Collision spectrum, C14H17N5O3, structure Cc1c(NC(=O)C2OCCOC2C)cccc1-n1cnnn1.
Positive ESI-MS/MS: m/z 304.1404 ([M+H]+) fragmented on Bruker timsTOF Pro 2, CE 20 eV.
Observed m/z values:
101.0602; 31 | 131.0611; 2 | 146.0717; 51 | 148.0873; 41 | 158.0719; 4 | 171.0833; 4 | 174.0665; 36 | 186.1033; 9 | 196.0870; 2 | 214.0980; 21 | 261.1242; 2 | 304.1410; 100
